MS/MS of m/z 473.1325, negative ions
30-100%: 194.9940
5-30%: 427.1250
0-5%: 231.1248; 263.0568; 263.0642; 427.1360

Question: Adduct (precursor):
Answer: [M+HCOO]-
Question: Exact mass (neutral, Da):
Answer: 428.1339
Question: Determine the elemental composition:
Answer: C18H20ClF3N6O
Question: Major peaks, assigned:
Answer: 427.1250 C18H19ClF3N6O-, 263.0568 C11H11ClF3N2-, 231.1248 C12H15N4O-, 194.9940 C6H3ClF3N2-
Question: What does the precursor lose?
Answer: CH2O2 (formic acid from the adduct) to 427.1250
Question: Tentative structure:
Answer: C1CN(c2ncc(C(F)(F)F)cc2Cl)CCC1C(=O)NCc1nnc2n1CCC2
Question: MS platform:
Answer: Bruker timsTOF Pro 2
Question: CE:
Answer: 40 eV
Question: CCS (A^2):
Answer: 213.6
